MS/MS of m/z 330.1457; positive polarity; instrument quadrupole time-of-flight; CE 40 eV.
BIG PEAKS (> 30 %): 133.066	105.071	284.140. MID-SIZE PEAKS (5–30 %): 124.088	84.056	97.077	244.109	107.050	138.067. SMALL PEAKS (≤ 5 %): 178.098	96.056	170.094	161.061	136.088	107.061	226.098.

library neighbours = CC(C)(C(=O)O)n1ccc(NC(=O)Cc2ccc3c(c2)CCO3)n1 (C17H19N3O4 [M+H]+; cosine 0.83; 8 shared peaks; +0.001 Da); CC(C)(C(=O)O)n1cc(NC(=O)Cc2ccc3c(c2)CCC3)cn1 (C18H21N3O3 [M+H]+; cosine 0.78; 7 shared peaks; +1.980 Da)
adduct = [M+H]+
candidate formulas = C11H25Cl2N5O2 (-0.3 ppm), C17H19N3O4 (+2.6 ppm), C11H24ClN3O6 (+9.3 ppm); 47 CHNOPSFCl formulas within 10 ppm
formula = C17H19N3O4
fragments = 284.140 C16H18N3O2+, 133.066 C9H9O+, 105.071 C8H9+
smiles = OC(=O)C(C)(C)n1cc(NC(=O)C2COc3ccccc3C2)cn1
name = 2-[4-(3,4-dihydro-2H-1-benzopyran-3-amido)-1H-pyrazol-1-yl]-2-methylpropanoic acid
